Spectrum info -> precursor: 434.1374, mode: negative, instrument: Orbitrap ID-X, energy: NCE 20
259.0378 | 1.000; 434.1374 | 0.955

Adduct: [M-H]-
Candidate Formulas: C15H26ClN7O4S (-2.0 ppm), C23H30ClNOS2 (-2.4 ppm), C16H35ClNO4PS2 (+3.0 ppm), C23H22ClN5O2 (-3.5 ppm); 96 CHNOPSFCl formulas within 5 ppm
Formula: C23H22ClN5O2
Precursor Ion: C23H21ClN5O2-
Smiles: CCCCc1ccc(NC(=O)Cn2cnc3c(cnn3-c3cccc(Cl)c3)c2=O)cc1
